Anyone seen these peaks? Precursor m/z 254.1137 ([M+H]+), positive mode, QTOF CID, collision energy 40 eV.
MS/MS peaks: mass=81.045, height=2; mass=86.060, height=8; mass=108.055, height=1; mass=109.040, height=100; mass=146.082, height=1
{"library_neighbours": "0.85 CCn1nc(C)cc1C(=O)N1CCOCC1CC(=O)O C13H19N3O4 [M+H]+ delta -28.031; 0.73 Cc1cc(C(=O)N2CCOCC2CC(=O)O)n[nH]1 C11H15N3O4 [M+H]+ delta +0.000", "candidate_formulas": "C11H15N3O4 (+0.7 ppm), C6H16ClN7O2 (+4.0 ppm), C11H18ClF2NO (+7.6 ppm); 14 CHNOPSFCl formulas within 10 ppm", "formula": "C11H15N3O4", "groups": "carboxylic acid; amide; morpholine; pyrazole", "smiles": "Cc1cn[nH]c1C(=O)N1CCOCC1CC(=O)O"}
